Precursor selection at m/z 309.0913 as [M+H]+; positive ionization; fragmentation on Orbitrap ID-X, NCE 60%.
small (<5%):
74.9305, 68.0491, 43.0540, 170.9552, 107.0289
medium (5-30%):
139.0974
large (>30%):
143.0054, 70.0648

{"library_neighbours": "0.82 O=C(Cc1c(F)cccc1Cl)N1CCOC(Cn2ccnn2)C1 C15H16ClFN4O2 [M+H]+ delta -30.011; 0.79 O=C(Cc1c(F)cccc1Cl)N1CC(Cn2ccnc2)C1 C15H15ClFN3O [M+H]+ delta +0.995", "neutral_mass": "308.0840", "candidate_formulas": "C14H14ClFN4O (0.0 ppm), C7H13F5N6S (-0.8 ppm), C11H15ClF2N4O2 (-3.7 ppm), C12H13FN6OS (-5.0 ppm); 31 CHNOPSFCl formulas within 5 ppm", "formula": "C14H14ClFN4O", "precursor_ion": "C14H15ClFN4O+", "fragments": "143.0054 C7H5ClF+, 139.0974 C6H11N4+, 70.0648 C4H8N+", "diagnostic_ions": "70.0648 = pyrrolinium (proline/pyrrolidine immonium)", "smiles": "O=C(Cc1c(F)cccc1Cl)N1CCC(n2nccn2)C1"}
